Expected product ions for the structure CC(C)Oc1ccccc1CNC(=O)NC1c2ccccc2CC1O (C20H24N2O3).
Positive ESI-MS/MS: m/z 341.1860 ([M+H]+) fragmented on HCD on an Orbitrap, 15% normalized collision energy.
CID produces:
strong (>30%): 150.091 [C9H12NO+] 149.096 [C10H13O+]
medium (5-30%): 209.128 [C11H17N2O2+] 133.065 [C9H9O+] 107.049 [C7H7O+]
weak (<5%): 341.185 [C20H25N2O3+]
